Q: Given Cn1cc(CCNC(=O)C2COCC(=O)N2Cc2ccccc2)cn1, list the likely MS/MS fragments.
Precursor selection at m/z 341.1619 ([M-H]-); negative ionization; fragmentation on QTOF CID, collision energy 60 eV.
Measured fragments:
[77.040,999];[91.057,49];[104.051,65];[116.049,210];[128.050,46];[130.065,77];[131.068,42];[132.079,99];[132.083,48];[132.094,44];[152.084,44]
